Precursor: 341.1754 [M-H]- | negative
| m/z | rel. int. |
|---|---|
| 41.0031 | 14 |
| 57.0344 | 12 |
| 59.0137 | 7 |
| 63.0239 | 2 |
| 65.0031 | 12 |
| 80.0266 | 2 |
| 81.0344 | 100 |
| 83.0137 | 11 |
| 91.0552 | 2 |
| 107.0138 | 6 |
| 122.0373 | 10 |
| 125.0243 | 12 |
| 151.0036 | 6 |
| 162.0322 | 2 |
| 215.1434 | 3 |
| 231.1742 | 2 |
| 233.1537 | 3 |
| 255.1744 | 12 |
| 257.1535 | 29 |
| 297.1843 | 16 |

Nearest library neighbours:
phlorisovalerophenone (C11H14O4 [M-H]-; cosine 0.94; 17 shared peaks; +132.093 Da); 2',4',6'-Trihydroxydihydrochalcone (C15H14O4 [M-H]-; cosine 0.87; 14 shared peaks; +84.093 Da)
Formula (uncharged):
C21H26O4
Annotated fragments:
125.0243 C6H5O3-; 122.0373 C7H6O2-; 81.0344 C5H5O-; 57.0344 C3H5O-; 41.0031 C2HO-
Any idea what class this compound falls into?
Carbonyl compounds
NP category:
Polyketides; Phloroglucinols
What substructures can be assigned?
ketone, phenol, benzene ring, long alkyl chain
Output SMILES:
O=C(CCCCCCCCc1ccccc1)c1c(O)cc(O)cc1O
Best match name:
9-phenyl-1-(2,4,6-trihydroxyphenyl)nonan-1-one
Where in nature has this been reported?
Knema austrosiamensis, Horsfieldia glabra
MS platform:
Orbitrap ID-X
Which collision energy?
NCE 60%
